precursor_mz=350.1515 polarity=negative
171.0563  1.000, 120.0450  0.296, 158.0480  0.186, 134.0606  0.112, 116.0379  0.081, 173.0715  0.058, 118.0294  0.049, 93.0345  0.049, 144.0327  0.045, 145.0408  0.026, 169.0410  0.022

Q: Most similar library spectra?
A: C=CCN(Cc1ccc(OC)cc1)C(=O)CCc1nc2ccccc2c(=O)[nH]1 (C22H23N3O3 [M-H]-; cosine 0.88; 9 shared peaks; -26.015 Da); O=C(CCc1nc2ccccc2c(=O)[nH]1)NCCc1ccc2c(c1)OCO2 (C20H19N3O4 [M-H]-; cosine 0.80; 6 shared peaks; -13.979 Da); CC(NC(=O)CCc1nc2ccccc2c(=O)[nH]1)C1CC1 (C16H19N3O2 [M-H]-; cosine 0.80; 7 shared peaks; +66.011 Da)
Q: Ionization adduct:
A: [M-H]-
Q: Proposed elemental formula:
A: C20H21N3O3
Q: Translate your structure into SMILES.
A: COc1ccc(C(C)NC(=O)CCc2nc3ccccc3c(=O)[nH]2)cc1
Q: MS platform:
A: Bruker timsTOF Pro 2
Q: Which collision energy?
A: 60 eV
Q: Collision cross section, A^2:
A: 187.2
